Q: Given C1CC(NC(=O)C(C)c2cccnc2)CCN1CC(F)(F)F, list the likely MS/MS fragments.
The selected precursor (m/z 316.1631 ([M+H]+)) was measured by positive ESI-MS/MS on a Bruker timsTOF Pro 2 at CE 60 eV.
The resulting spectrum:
m/e	138.053	134.061	110.022	106.066	79.055	79.042	78.035	77.040
I	4.1	3.9	8.7	100.0	4.1	11.3	12.0	7.7
Ion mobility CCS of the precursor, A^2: 178.9
